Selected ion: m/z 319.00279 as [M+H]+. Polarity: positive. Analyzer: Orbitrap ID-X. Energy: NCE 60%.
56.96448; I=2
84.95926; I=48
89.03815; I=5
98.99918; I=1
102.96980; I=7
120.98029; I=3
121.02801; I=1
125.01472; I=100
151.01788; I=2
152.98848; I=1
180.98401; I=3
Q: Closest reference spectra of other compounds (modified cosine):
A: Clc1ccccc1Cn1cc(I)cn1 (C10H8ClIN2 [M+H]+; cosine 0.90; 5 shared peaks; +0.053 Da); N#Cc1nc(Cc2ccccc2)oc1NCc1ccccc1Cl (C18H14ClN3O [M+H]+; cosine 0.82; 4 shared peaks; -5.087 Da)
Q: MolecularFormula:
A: C11H6ClF3N4S
Q: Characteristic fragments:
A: 125.01472 = chlorobenzyl
Q: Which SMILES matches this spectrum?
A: FC(F)(F)c1nnc2sc(Cc3ccccc3Cl)nn12
